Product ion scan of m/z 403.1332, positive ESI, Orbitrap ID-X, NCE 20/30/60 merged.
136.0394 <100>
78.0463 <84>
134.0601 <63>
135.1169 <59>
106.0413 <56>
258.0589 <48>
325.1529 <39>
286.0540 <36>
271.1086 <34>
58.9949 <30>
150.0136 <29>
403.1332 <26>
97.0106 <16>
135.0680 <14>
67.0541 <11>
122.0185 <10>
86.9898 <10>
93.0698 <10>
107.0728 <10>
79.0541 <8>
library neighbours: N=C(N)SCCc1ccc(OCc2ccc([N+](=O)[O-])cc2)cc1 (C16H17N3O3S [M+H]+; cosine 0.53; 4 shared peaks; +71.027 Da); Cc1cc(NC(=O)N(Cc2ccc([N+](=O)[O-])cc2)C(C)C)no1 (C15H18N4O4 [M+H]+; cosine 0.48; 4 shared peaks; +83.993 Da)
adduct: [M+H]+
formula: C20H22N2O5S
fragments: 258.0589 C14H12NO2S+, 136.0394 C7H6NO2+, 134.0601 C8H8NO+, 106.0413 C7H6O+, 78.0463 C6H6+
smiles: CCOC(=O)C1CSC(Cc2ccc(OCc3ccc([N+](=O)[O-])cc3)cc2)N1
